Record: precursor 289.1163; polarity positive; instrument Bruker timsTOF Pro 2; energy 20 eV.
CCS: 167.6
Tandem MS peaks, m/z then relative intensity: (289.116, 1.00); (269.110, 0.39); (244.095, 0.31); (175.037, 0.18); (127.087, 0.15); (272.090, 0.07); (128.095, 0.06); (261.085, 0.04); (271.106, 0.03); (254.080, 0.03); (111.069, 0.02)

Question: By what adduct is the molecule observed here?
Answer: [M+H]+
Question: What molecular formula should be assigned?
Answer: C13H15F3N2O2
Question: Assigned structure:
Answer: C1(N)CCN(C(=O)COc2ccc(C(F)(F)F)cc2)C1
